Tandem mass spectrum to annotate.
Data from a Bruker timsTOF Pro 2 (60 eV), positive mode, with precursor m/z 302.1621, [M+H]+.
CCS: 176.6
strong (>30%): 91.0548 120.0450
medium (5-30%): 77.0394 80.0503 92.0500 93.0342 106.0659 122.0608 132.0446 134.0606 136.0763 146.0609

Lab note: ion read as [M+H]+, so M = 302.1621 - 1.0073 = 301.1548 Da.
Considering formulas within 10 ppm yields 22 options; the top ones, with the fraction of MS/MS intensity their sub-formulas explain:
C12H20FN5O3 -0.6 ppm, 91%
C13H24N3O3P -2.3 ppm, 91%
C15H19N5O2 +3.2 ppm, 100%
C12H23N5O2S -8.0 ppm, 91%
Scoring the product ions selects C15H19N5O2 (mass error +3.2 ppm, RDBE 9).
What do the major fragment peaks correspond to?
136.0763 C8H10NO+, loss of C7H10N4O
134.0606 C8H8NO+, loss of C7H12N4O
132.0446 C8H6NO+, loss of C7H14N4O
120.0450 C7H6NO+, loss of C8H14N4O
93.0342 C6H5O+, loss of C9H15N5O
80.0503 C5H6N+, loss of C10H14N4O2
77.0394 C6H5+, loss of C9H15N5O2; phenyl
Rough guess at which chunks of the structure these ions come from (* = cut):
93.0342 *c1ccccc1O
77.0394 *c1ccccc1*
What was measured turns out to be CCn1nncc1C(=O)N1CCN(c2ccccc2O)CC1, i.e. C15H19N5O2.
